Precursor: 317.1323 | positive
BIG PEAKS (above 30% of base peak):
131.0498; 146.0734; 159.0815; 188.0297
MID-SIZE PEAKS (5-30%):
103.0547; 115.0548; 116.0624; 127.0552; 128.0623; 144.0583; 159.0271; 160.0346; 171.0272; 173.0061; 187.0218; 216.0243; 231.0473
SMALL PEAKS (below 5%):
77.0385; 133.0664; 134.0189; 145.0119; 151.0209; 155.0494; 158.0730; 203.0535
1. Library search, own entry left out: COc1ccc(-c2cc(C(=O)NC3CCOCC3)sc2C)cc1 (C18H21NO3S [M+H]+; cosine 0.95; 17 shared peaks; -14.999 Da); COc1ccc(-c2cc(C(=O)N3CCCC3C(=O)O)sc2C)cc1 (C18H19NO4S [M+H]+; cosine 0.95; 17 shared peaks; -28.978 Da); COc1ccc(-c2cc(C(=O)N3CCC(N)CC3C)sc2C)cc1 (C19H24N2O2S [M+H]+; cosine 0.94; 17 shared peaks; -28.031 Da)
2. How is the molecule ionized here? [M+H]+
3. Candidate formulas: C17H20N2O2S (+1.5 ppm), C9H24N4O4S2 (+3.6 ppm), C11H23Cl2FN4O (+5.5 ppm), C12H20F4N2OS (+5.6 ppm), C9H19ClF2N6O2 (+7.6 ppm); 52 CHNOPSFCl formulas within 10 ppm
4. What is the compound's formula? C17H20N2O2S
5. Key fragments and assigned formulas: 231.0473 C13H11O2S+, 188.0297 C11H8OS+, 187.0218 C11H7OS+, 171.0272 C11H7S+, 160.0346 C10H8S+
6. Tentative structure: COc1ccc(-c2cc(C(=O)N3CCC(N)C3)sc2C)cc1
7. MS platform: Bruker timsTOF Pro 2
8. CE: 60 eV
9. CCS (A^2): 180.0
